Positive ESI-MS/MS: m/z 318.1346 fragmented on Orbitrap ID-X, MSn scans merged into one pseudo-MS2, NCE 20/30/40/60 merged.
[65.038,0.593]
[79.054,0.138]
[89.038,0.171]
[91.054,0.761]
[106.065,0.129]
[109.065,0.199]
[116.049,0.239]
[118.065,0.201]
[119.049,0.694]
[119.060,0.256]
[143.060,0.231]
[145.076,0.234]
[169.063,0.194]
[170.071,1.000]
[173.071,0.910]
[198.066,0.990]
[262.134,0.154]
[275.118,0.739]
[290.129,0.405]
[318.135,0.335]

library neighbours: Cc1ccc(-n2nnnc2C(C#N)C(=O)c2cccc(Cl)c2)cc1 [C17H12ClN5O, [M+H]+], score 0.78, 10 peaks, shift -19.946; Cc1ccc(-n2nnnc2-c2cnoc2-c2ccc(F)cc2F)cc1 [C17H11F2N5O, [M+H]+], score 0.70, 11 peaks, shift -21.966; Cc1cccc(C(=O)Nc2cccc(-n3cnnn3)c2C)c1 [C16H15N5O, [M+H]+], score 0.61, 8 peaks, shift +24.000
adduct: [M+H]+
candidate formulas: C18H23NS2 (+0.4 ppm), C18H15N5O (-1.1 ppm), C12H20ClF4N3 (-2.7 ppm); 21 CHNOPSFCl formulas within 5 ppm
formula: C18H15N5O
smiles: Cc1ccc(-c2oncc2-c2nnnn2-c2ccc(C)cc2)cc1
